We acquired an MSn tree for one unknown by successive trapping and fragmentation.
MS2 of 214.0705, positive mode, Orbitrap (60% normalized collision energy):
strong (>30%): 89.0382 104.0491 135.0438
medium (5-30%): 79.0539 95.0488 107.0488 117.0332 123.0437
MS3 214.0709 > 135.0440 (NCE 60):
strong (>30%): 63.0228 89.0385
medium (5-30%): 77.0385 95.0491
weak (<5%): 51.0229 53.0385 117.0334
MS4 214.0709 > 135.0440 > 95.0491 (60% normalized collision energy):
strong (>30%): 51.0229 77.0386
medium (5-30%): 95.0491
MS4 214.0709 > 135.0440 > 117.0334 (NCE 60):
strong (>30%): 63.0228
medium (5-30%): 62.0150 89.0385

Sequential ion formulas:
C9H12NO5+ -(CH5NO3)-> C8H7O2+ -(C2O)-> C6H7O+
C9H12NO5+ -(CH5NO3)-> C8H7O2+ -(H2O)-> C8H5O+
- Name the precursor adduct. [M+H]+
- What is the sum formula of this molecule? C9H11NO5
- Predicted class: Organic acids and derivatives > Carboxylic acids and derivatives > Amino acids, peptides, and analogues
- Give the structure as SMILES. NC(C(=O)O)C(O)c1ccc(O)c(O)c1
- Which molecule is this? droxidopa
